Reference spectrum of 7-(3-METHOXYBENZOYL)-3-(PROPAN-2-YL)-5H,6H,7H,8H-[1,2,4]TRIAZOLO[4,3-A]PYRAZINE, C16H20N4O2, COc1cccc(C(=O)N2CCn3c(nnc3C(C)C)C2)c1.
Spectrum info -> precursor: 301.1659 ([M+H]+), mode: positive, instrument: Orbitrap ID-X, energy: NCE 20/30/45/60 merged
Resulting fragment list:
77.0382, 8 / 79.0538, 3 / 92.0253, 4 / 95.0487, 9 / 105.0443, 3 / 107.0487, 9 / 125.0592, 32 / 135.0436, 92 / 301.1657, 100
